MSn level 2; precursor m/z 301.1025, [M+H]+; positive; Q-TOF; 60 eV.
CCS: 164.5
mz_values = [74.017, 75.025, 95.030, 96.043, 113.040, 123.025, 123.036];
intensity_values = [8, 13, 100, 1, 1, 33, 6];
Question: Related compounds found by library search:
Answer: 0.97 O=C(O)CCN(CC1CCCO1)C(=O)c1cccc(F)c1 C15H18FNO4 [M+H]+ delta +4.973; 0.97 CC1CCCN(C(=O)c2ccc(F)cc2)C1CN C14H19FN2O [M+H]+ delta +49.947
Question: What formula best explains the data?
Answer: C13H17FN2O3S
Question: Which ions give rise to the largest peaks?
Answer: 123.025 C7H4FO+; 95.030 C6H4F+
Question: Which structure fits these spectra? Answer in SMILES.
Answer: CCNS(=O)(=O)C1CCN(C(=O)c2ccc(F)cc2)C1
